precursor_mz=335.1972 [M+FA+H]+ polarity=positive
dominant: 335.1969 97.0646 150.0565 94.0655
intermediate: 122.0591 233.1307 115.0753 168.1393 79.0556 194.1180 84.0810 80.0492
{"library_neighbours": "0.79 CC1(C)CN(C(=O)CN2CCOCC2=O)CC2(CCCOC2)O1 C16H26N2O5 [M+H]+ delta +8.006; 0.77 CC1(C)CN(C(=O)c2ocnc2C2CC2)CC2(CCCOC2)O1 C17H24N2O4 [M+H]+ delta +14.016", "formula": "C17H24N2O2", "smiles": "C1CC2(CCO1)CC2NC(=O)NCc1ccc(C)cc1C", "instrument": "Bruker timsTOF Pro 2", "collision_energy": "20/40/60 eV combined", "ccs": "178.7"}
